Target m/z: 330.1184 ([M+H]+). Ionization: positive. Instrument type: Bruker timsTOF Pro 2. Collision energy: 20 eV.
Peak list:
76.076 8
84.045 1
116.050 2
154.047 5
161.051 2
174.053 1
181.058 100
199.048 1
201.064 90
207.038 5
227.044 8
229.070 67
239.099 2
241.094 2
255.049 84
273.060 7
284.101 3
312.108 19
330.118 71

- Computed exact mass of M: 329.1100
- Determine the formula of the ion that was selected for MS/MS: C13H15F3N5O2+
- Write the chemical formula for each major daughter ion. 312.108 C13H13F3N5O+, 255.049 C10H6F3N4O+, 229.070 C9H8F3N4+, 76.076 C3H10NO+
- m/z 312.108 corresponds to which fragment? C13H13F3N5O+
- Which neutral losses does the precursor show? H2O (water) to 312.108
- Suggest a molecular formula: C13H14F3N5O2
- What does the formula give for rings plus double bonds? 8
- Detected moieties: alcohol; urea; benzene ring; trifluoromethyl
- What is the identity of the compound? 3-[(2R)-2-hydroxypropyl]-1-{1-[2-(trifluoromethyl)phenyl]-1H-1,2,3-triazol-4-yl}urea
- Give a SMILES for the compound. CC(O)CNC(=O)Nc1cn(-c2ccccc2C(F)(F)F)nn1
